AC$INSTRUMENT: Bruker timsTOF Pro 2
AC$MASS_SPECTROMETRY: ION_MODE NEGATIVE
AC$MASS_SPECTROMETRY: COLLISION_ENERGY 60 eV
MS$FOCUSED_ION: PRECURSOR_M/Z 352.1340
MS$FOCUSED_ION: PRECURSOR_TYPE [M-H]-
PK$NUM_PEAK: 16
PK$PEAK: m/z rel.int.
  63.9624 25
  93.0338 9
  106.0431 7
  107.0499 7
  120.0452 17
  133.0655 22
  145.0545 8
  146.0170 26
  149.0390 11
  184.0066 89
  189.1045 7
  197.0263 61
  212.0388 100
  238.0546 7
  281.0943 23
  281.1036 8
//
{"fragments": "212.0388 C9H10NO3S-, 197.0263 C9H9O3S-, 184.0066 C7H6NO3S-, 133.0655 C9H9O-, 63.9624 O2S-", "formula": "C16H23N3O4S", "smiles": "CCNC(=O)N1CCC(NS(=O)(=O)c2ccc3c(c2)CCCO3)C1"}
